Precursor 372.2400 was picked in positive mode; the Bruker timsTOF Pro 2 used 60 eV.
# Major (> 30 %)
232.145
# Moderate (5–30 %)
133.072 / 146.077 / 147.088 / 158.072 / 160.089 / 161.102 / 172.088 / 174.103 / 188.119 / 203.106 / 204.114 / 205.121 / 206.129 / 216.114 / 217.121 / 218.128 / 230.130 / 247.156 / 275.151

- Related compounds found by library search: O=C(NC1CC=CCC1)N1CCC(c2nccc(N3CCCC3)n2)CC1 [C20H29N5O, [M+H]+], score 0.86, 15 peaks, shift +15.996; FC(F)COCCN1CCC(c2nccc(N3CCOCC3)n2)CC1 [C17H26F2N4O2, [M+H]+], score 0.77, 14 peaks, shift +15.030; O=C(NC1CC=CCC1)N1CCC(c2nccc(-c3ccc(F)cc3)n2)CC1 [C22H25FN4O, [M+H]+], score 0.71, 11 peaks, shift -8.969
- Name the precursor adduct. [M+H]+
- Proposed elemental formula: C20H29N5O2
- Identify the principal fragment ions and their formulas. 275.151 C14H19N4O2+, 232.145 C13H18N3O+, 204.114 C11H14N3O+
- Functional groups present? urea, piperidine, morpholine, pyrimidine
- Give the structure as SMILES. O=C(NC1CC=CCC1)N1CCC(c2nccc(N3CCOCC3)n2)CC1
